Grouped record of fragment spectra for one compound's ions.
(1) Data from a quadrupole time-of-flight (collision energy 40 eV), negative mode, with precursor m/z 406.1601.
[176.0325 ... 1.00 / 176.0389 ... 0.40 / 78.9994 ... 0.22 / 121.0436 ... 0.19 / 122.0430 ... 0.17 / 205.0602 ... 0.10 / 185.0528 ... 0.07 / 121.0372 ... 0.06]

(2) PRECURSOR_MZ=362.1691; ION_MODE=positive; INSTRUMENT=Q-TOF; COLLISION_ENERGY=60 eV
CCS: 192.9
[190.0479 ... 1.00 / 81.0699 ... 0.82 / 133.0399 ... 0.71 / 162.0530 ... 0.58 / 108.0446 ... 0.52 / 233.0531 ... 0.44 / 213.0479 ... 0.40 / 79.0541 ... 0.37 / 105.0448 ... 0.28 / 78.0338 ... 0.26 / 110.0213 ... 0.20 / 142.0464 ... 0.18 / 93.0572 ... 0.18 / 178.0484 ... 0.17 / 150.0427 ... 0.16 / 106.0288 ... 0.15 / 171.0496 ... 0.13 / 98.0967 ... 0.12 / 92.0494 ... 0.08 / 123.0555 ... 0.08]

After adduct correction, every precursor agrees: 361.1619 from 406.1601 as [M+HCOO]-; 361.1618 from 362.1691 as [M+H]+.
{"formula": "C16H22F3N3O3", "fragments": "from the [M+HCOO]- precursor, 205.0602 C8H8F3N2O-, 185.0528 C8H7F2N2O-, 176.0325 C7H5F3NO-", "smiles": "COC1CCC(NC(=O)NCc2ccc(OCC(F)(F)F)nc2)CC1"}
